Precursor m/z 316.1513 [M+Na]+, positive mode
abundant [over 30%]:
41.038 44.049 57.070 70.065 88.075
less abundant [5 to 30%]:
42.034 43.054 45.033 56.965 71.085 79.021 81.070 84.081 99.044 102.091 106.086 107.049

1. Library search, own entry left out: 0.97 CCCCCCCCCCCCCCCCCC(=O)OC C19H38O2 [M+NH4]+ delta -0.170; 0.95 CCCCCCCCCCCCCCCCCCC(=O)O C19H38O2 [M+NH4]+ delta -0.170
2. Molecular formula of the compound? C16H23NO4
3. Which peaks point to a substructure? 107.049 = hydroxybenzyl; 57.070 = butyl cation
4. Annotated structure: c1cc(O)ccc1CC(NC(=O)CCCCC)C(=O)OC
5. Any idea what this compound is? Defensamide
6. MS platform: Orbitrap ID-X
7. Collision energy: NCE 60%
